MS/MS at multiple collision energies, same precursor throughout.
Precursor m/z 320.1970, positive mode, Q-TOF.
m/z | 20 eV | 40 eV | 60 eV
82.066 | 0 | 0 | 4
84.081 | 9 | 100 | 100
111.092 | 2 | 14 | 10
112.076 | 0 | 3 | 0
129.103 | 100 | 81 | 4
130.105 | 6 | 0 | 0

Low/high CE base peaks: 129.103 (C6H13N2O+) / 84.081 (C5H10N+).
Which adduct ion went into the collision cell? [M+H]+. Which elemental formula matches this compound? C17H25N3O3. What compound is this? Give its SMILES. Cc1cccc(OCC(C)NC(=O)NC2C(=O)NCCC2C)c1.
